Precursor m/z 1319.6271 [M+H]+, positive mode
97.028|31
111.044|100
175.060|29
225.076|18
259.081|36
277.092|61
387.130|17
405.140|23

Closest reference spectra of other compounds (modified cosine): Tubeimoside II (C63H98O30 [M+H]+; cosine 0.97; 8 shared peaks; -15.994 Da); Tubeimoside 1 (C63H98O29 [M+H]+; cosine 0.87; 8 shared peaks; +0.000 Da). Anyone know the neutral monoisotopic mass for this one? 1318.6194. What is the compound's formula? C63H98O29. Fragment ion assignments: 175.060 C7H11O5+, 97.028 C5H5O2+. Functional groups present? lactone, alcohol, glycoside. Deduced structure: CC1OC2OC3C(OCC(O)C3O)OC(=O)C34CCC(C)(C)CC3C3=CCC5C6(C)CC(O)C(OC7OC(CO)C(O)C(O)C7OC7OCC(OC(=O)CC(C)(O)CC(=O)OC1C(OC1OCC(O)C(O)C1O)C2O)C(O)C7O)C(C)(CO)C6CCC5(C)C3(C)CC4. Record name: Tubeimoside I. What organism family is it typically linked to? Cucurbitaceae. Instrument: Orbitrap ID-X. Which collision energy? NCE 15%.
